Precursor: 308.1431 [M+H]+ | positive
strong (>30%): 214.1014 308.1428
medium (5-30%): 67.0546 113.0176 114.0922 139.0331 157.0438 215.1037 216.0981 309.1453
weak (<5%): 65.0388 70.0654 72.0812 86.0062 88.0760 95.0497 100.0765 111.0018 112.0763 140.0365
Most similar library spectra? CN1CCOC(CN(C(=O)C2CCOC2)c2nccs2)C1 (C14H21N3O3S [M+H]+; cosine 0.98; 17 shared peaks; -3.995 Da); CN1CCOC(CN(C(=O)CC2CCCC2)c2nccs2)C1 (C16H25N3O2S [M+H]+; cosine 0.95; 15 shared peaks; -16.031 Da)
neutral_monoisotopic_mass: 307.1354
Formula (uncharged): C15H21N3O2S
Which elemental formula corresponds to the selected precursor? C15H22N3O2S+
Which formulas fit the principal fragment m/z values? 214.1014 C9H16N3OS+; 139.0331 C6H7N2S+; 114.0922 C6H12NO+
Interpret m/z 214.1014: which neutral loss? C6H6O
Suggested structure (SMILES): CN1CCOC(CN(C(=O)C2CC=CC2)c2nccs2)C1
Instrument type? Bruker timsTOF Pro 2
Collision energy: 20/40/60 eV combined
CCS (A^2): 166.7
